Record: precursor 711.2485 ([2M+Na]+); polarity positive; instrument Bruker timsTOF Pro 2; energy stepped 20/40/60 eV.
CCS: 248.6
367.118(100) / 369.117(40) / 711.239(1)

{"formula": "C19H21ClN2O2"}
